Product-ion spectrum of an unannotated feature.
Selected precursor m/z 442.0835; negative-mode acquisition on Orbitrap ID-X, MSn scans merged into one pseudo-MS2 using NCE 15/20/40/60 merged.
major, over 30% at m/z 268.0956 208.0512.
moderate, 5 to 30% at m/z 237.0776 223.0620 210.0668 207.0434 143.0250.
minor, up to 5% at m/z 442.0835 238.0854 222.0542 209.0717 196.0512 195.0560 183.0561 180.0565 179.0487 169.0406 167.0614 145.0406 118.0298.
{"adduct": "[M-H]-", "formula": "C21H19Cl2N5O2", "smiles": "CC(Oc1ccc2[nH]nc(C=Cc3cnn(CCO)c3)c2c1)c1c(Cl)cncc1Cl"}
